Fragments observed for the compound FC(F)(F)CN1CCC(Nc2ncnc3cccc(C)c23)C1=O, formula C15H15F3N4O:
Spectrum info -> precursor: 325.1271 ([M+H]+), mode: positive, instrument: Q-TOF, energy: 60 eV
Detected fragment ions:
strong (>30%): 157.0645 170.0721 186.1035
medium (5-30%): 92.0313 [C3H4F2N+] 112.0377 [C3H5F3N+] 115.0549 116.0508 [C5H7FNO+] 118.0657 142.0636 143.0616 [C6H8FN2O+] 145.0767 [C6H10FN2O+] 159.0927 168.0691 169.0755 [C11H9N2+]
weak (<5%): 89.0392 91.0551 110.0220 [C3H3F3N+] 130.0566 131.0611 160.0918
